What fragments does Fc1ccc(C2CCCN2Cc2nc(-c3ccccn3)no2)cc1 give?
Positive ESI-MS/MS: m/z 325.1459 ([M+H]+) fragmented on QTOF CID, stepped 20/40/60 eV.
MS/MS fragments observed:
178.102 100 C11H13FN+
178.096 55
178.108 47
149.075 28 C10H10F+
44.050 6 C2H6N+
233.026 6
